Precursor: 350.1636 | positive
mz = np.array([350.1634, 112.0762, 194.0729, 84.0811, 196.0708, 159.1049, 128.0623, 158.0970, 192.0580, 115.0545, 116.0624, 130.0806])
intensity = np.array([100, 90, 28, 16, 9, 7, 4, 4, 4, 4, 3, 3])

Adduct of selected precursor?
[M+H]+
Molecular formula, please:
C18H24ClN3O2
Q: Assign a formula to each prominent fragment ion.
194.0729 C11H13ClN+, 112.0762 C6H10NO+, 84.0811 C5H10N+
Proposed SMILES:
CN1CCC(NC(=O)C2CCCC(=O)N2C)C1c1ccc(Cl)cc1
Instrument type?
Bruker timsTOF Pro 2
CE:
20/40/60 eV combined
Collision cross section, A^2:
188.2
